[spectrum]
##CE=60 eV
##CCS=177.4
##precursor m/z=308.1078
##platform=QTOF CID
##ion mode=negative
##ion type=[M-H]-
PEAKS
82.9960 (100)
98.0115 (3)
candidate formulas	C14H19N3O3S (+1.2 ppm), C12H24NO4PS (-4.2 ppm), C10H15N9OS (+9.9 ppm); 39 CHNOPSFCl formulas within 10 ppm
formula	C14H19N3O3S
fragments	82.9960 C4H3S-
smiles	C=CCNC(=O)C(=O)NCC(=O)NC(CC)c1cccs1
